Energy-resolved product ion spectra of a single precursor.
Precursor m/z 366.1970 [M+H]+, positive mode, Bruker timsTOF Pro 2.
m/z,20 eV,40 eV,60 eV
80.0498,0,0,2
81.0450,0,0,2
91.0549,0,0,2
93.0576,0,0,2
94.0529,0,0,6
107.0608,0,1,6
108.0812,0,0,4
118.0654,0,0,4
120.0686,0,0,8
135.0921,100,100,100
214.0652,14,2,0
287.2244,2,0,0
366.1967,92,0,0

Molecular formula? C17H27N5O2S. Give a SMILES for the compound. Cc1nn(CC(C)C)c(C)c1S(=O)(=O)NCc1cn2c(n1)CCCC2.
